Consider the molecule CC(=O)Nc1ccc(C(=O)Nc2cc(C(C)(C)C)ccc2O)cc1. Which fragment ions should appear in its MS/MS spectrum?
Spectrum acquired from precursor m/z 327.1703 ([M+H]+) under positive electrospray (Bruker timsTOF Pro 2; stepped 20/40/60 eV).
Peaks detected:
Large [30-100%]: m/z 120.0454, 162.0559, 271.1086, 327.1712
Medium [5-30%]: m/z 92.0505, 121.0293
